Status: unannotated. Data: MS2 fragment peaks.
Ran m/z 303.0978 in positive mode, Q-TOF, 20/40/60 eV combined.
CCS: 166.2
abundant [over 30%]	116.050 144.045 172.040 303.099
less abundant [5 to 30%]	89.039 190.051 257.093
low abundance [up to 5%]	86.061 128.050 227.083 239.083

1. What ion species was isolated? [M+H]+
2. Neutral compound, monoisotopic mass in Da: 302.0903
3. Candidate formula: C15H14N2O5
4. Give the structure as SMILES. O=C(O)C1CN(C(=O)c2cc(O)nc3ccccc23)CCO1
